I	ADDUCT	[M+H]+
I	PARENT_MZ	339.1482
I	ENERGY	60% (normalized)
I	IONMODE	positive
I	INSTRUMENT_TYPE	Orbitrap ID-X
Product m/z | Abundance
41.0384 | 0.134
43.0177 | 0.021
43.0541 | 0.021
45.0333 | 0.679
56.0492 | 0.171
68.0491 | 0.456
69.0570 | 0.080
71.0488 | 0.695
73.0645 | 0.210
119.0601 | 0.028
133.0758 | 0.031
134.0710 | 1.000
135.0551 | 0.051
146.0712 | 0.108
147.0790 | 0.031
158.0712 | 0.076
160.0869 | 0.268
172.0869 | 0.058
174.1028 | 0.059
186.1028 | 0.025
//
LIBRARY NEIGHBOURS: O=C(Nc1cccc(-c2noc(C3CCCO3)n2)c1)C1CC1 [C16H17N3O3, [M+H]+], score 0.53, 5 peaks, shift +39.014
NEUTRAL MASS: 338.1413
FORMULA: C15H22N4O3S
FRAGMENTS: 160.0869 C9H10N3+, 134.0710 C7H8N3+, 73.0645 C4H9O+, 71.0488 C4H7O+, 68.0491 C4H6N+, 56.0492 C3H6N+, 45.0333 C2H5O+, 41.0384 C3H5+
SMILES: COCCCS(=O)(=O)N1CCN(c2nccc(C)c2C#N)CC1
